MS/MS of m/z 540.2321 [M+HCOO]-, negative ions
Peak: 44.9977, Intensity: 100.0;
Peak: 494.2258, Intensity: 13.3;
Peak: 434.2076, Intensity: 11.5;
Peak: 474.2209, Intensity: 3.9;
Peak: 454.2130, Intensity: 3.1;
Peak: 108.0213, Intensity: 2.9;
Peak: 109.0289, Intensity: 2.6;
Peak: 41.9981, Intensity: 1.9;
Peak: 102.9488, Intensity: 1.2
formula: C25H32F3N3O4
precursor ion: C26H33F3N3O6-
smiles: CC(Cc1cc2c(c(C(N)=O)c1)N(CCCO)CC2)NCCOc1ccccc1OCC(F)(F)F
name: Silodosin
instrument: Orbitrap ID-X, MSn scans merged into one pseudo-MS2
collision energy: merged NCE 15/20/40/60
